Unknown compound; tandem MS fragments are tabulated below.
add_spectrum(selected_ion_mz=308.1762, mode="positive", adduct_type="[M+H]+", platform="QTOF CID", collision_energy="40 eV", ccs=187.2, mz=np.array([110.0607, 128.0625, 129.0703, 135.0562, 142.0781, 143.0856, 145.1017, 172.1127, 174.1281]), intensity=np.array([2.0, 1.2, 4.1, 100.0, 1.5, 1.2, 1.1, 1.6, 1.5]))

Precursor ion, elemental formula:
C19H22N3O+
What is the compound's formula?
C19H21N3O
Structural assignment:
Cc1cc(NC(=O)N2CCC(=Cc3ccccc3)CC2)ccn1
Compound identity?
N-(2-methylpyridin-4-yl)-4-(phenylmethylidene)piperidine-1-carboxamide
